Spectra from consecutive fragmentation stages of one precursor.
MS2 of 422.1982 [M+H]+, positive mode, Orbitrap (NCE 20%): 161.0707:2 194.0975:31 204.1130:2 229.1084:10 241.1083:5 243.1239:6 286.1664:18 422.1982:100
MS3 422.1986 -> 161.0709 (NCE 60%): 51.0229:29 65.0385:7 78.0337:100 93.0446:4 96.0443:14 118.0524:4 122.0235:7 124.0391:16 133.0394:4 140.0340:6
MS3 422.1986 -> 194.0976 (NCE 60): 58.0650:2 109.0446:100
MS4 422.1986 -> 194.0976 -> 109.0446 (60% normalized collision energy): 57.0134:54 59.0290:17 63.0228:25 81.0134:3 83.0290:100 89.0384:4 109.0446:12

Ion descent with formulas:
C23H25FN5O2+ -(C12H12N4O)-> C11H13FNO+ -(C4H7NO)-> C7H6F+
FORMULA	C23H24FN5O2
SMILES	O=C(Cc1ccc(F)cc1)N1CCCN(c2ncccc2-c2nc(C3CC3)no2)CC1
NAME	1-{4-[3-(3-CYCLOPROPYL-1,2,4-OXADIAZOL-5-YL)PYRIDIN-2-YL]-1,4-DIAZEPAN-1-YL}-2-(4-FLUOROPHENYL)ETHAN-1-ONE
